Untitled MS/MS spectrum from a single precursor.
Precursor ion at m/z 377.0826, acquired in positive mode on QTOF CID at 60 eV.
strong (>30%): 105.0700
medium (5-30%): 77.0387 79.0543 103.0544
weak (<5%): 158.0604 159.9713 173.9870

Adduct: [M+H]+
Formula: C19H18Cl2N2O2
Smiles: C1(C(=O)Nc2ccc(Cl)cc2Cl)CC(=O)N(Cc2ccc(C)cc2)C1
Name: N-(2,4-dichlorophenyl)-1-[(4-methylphenyl)methyl]-5-oxopyrrolidine-3-carboxamide
